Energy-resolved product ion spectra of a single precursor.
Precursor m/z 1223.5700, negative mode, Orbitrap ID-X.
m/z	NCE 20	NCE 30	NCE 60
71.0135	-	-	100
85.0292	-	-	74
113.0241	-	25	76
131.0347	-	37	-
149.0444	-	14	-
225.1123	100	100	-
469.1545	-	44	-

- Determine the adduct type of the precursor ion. [M-H]-
- Propose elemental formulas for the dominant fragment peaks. 469.1545 C18H29O14-; 149.0444 C5H9O5-; 131.0347 C5H7O4-; 113.0241 C5H5O3-; 85.0292 C4H5O2-; 71.0135 C3H3O2-
- Which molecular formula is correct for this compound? C57H92O28
- Class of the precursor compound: Terpene glycosides
- Elucidated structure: CC1OC(OC2C(OC(=O)C34CCC(C)(C)CC3C3=CCC5C6(C)CC(O)C(OC7OC(CO)C(O)C(O)C7O)C(C)(CO)C6C(O)CC5(C)C3(C)CC4O)OCC(O)C2O)C(O)C(O)C1OC1OCC(O)C(OC2OCC(O)(CO)C2O)C1O
- Name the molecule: Butyroside B
- Biological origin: Diploknema butyracea
